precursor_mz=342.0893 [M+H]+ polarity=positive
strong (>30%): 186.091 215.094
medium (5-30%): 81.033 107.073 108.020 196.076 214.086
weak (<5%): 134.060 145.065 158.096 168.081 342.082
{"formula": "C19H16ClNO3", "precursor_ion": "C19H17ClNO3+", "smiles": "O(Cc1ccc(C(=O)N(C)c2ccccc2)o1)c1ccccc1Cl", "instrument": "Orbitrap ID-X", "collision_energy": "30% (normalized)"}
